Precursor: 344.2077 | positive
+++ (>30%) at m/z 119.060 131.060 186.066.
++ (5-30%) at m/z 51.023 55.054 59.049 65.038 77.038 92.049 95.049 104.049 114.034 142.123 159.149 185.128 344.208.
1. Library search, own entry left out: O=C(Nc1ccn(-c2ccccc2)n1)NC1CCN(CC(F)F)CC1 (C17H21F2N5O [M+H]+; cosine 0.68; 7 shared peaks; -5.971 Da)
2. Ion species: [M+H]+
3. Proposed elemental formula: C18H25N5O2
4. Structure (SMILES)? COCCN1CCC(NC(=O)c2cnn(-c3ccccc3)c2N)CC1
5. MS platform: Orbitrap ID-X, MSn scans merged into one pseudo-MS2
6. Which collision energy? NCE 20/30/40/60 merged
